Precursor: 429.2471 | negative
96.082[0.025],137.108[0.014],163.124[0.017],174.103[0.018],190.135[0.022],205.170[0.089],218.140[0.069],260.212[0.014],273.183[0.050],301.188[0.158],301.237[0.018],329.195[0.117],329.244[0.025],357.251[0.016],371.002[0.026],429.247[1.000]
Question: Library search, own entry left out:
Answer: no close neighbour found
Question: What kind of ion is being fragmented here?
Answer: [M-H]-
Question: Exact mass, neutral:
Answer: 430.2553
Question: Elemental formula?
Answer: C19H30N10O2
Question: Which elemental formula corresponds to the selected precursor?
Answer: C19H29N10O2-
Question: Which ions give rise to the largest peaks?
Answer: 329.195 C14H21N10-, 273.183 C14H21N6-
Question: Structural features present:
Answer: carboxylic acid; tertiary amine
Question: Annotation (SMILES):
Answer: CC(C)(C)n1cc(CN(Cc2cn(CC(=O)O)nn2)Cc2cn(C(C)(C)C)nn2)nn1
Question: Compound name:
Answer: BTTAA
Question: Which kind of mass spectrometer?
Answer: Orbitrap ID-X
Question: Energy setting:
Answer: NCE 20%
